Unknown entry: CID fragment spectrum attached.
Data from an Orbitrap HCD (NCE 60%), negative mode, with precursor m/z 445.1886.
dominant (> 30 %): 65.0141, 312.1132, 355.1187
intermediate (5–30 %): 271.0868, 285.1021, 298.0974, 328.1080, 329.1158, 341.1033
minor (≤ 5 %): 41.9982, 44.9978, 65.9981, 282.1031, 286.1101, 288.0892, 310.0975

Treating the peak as [M+HCOO]- leaves a neutral of 445.1886 - 44.9982 = 400.1904 Da.
5 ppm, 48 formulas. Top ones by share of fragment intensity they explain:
C24H24N4O2 +1.2 ppm, 100%
C16H28N6O4S +2.8 ppm, 93%
C14H30F2N6OS2 +3.3 ppm, 95%
Fragments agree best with C24H24N4O2, which has 15 rings plus double bonds and a +1.2 ppm error.
Peak-by-peak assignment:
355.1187 C21H15N4O2-, loss of C4H10O2
341.1033 C20H13N4O2-, loss of C5H12O2
328.1080 C20H14N3O2-, loss of C5H11NO2
312.1132 C20H14N3O-, loss of C5H11NO3
65.0141 C3HN2-, loss of C22H24N2O4
Identified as SHIN1 (C24H24N4O2); SMILES: Cc1[nH]nc2c1C(c1cc(CO)cc(-c3ccccc3)c1)(C(C)C)C(C#N)=C(N)O2
